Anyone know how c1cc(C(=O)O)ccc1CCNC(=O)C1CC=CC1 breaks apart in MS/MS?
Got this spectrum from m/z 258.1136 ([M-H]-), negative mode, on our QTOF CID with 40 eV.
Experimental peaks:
70.030  7
90.048  2
91.056  100
135.043  2
174.092  34
214.125  6
